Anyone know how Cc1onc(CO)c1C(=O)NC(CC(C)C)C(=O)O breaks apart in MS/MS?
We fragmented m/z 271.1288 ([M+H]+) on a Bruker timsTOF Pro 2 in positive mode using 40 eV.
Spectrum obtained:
s (30-100%):
86.0970 [C5H12N+],140.0349 [C6H6NO3+]
m (5-30%):
68.0138 [C3H2NO+],110.0241 [C5H4NO2+],132.1027 [C6H14NO2+]
w (0-5%):
121.0404 [C6H5N2O+],151.0507 [C7H7N2O2+]
